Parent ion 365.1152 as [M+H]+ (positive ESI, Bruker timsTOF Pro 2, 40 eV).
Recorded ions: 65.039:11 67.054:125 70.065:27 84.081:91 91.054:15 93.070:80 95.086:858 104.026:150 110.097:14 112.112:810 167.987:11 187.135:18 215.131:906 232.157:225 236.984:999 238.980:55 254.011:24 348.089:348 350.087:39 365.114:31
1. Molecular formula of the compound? C15H19F3N2O3S
2. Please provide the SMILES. CC(N)C1CCCCN1C(=O)c1ccc(S(=O)(=O)C(F)(F)F)cc1
